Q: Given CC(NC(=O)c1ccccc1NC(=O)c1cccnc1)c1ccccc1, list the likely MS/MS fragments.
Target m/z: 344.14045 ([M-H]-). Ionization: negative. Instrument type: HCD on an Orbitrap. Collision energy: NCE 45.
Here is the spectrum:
**Strong** 197.07109 [C12H9N2O-]	161.03476 [C8H5N2O2-]	344.13953 [C21H18N3O2-]	265.09711 [C16H13N2O2-]	195.05545 [C12H7N2O-]
**Medium** 122.02406	225.10231 [C14H13N2O-]	118.02918 [C7H4NO-]	326.12903 [C21H16N3O-]	222.06628 [C13H8N3O-]	41.99802 [CNO-]	92.04993 [C6H6N-]	179.06058 [C12H7N2-]	169.07614 [C11H9N2-]	208.06314 [C13H8N2O-]	221.05843 [C13H7N3O-]
